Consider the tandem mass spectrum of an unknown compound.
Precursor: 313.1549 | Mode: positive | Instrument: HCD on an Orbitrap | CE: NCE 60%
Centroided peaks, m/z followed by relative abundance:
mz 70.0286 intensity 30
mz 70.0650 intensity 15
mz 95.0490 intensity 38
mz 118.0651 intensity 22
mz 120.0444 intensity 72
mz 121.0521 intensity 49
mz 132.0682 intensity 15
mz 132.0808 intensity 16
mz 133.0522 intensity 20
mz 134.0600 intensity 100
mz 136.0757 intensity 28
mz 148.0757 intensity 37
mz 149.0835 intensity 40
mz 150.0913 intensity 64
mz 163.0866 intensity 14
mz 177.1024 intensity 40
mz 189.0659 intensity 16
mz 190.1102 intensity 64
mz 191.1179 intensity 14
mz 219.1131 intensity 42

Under [M+H]+, neutral M equals 313.1549 - 1.0073 = 312.1476 Da.
Candidate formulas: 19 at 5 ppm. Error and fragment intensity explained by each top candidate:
C18H20N2O3 +0.7 ppm, 100%
C11H20N8OS -1.5 ppm, 98%
C13H21ClN6O +3.5 ppm, 100%
C12H21N6O2P +4.0 ppm, 100%
Tied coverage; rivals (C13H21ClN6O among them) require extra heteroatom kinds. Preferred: C18H20N2O3, +0.7 ppm, RDBE 10.
So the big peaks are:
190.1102 C11H14N2O+, loss of C7H7O2
150.0913 C9H12NO+, loss of C9H9NO2
134.0600 C8H8NO+, loss of C10H13NO2
121.0521 C7H7NO+, loss of C11H14NO2
120.0444 C7H6NO+, loss of C11H15NO2
All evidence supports C18H20N2O3 with the connectivity COc1ccccc1N1CCN(C(=O)Oc2ccccc2)CC1.
